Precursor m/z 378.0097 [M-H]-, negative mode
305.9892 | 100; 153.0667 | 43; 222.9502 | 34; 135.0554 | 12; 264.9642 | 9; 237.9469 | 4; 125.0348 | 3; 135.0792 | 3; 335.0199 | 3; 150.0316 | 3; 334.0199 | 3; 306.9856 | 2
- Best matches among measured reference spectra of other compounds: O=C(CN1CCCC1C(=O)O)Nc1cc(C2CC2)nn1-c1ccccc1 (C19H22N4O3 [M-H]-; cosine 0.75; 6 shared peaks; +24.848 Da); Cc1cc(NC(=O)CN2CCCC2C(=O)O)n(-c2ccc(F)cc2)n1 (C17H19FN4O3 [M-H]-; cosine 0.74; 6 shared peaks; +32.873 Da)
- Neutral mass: 379.0168
- Which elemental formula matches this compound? C15H14BrN3O4
- Enter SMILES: O=C(O)C1(C(=O)NCc2noc(-c3cccc(Br)c3)n2)CCC1
- Instrument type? Bruker timsTOF Pro 2
- Collision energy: 20 eV
- CCS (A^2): 186.7
